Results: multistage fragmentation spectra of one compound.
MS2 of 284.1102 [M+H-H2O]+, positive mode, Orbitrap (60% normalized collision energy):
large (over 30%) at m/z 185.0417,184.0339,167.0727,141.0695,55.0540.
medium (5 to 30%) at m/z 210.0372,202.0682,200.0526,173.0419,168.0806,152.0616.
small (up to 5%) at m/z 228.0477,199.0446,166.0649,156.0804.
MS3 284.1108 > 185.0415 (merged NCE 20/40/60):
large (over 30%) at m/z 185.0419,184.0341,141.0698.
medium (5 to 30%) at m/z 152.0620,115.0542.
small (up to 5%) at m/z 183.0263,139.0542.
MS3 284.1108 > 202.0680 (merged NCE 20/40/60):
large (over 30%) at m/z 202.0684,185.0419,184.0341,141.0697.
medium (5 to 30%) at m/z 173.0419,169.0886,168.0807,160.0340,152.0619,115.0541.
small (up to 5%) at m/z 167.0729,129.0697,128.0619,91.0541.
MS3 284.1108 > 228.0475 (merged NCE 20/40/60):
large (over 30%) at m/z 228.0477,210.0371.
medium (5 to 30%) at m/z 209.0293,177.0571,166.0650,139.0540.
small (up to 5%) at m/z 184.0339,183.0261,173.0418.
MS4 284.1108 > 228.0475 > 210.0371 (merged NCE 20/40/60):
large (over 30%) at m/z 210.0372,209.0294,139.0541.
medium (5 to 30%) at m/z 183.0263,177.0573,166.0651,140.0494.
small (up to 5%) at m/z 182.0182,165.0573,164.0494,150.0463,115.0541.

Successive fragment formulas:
C17H18NOS+ -(C5H9NO)-> C12H9S+
C17H18NOS+ -(C5H6O)-> C12H12NS+
C17H18NOS+ -(C4H8)-> C13H10NOS+ -(H2O)-> C13H8NS+
Top-ranked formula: C17H19NO2S. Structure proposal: O=C(CC1CC1)NCC(O)c1ccc(-c2cccs2)cc1.
